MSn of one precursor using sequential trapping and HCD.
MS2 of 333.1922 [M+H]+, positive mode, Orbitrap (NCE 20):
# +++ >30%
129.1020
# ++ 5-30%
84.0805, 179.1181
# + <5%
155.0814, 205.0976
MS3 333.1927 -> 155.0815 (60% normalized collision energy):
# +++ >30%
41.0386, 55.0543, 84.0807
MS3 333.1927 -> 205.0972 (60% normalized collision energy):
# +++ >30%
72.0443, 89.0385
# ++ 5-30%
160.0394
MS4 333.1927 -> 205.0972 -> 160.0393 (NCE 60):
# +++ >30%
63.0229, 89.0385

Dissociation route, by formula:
C17H25N4O3+ -(C10H14N2O)-> C7H11N2O2+
C17H25N4O3+ -(C6H12N2O)-> C11H13N2O2+ -(C2H7N)-> C9H6NO2+
1. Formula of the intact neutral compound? C17H24N4O3
2. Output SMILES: CN(C)C(=O)c1ccc(CNC(=O)NC2CCCCNC2=O)cc1
3. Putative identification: N,N-dimethyl-4-({[(2-oxoazepan-3-yl)carbamoyl]amino}methyl)benzamide
